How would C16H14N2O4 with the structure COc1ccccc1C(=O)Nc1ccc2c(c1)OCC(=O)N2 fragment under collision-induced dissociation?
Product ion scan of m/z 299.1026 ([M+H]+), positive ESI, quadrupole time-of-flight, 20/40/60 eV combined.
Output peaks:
| m/z | rel. int. |
|---|---|
| 77.0394 | 205 |
| 92.0263 | 82 |
| 135.0446 | 999 |
| 299.1035 | 190 |
Collision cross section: 171.1
